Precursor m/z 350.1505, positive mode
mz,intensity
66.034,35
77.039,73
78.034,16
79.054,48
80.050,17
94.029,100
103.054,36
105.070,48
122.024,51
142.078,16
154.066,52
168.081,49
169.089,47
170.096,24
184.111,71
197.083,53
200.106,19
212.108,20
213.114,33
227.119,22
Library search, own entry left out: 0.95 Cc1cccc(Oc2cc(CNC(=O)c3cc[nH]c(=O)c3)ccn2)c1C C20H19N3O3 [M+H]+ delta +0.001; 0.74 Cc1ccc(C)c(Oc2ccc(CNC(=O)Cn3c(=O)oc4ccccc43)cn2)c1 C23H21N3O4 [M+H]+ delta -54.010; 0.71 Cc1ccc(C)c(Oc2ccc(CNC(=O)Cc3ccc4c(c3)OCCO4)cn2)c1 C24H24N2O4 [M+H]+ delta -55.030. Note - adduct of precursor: [M+H]+. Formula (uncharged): C20H19N3O3. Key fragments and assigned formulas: 184.111 C13H14N+; 94.029 C5H4NO+; 77.039 C6H5+. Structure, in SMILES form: Cc1ccc(Oc2cc(CNC(=O)c3cc[nH]c(=O)c3)ccn2)cc1C. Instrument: Bruker timsTOF Pro 2. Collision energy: 60 eV. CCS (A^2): 183.8.
